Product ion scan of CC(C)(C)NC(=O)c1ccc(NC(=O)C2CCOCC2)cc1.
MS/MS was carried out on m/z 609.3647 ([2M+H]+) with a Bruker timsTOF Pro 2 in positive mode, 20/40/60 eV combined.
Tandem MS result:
120.044 (6), 137.071 (34), 249.124 (54), 305.186 (100)
Collision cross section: 257.3
